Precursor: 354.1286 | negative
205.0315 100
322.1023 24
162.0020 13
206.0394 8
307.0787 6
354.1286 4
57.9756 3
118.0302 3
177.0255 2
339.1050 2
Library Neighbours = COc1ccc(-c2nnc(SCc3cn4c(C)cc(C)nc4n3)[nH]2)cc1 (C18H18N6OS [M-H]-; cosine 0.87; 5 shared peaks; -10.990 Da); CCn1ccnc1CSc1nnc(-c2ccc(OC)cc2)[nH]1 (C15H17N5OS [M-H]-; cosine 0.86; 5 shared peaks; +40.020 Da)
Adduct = [M-H]-
Formula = C19H21N3O2S
Precursor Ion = C19H20N3O2S-
Smiles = COc1ccc(-c2nc(SCC(Cc3ccccc3)OC)n[nH]2)cc1
Instrument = Orbitrap ID-X
Collision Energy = NCE 30%
